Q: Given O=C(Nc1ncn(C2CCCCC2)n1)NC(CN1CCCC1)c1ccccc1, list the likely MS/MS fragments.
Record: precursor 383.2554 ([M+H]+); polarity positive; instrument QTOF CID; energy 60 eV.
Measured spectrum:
-----
91.0548   137
103.0547   181
105.0703   269
111.0306   999
120.0812   429
132.0814   99
172.1126   80
174.1285   688
-----
CCS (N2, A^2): 201.7
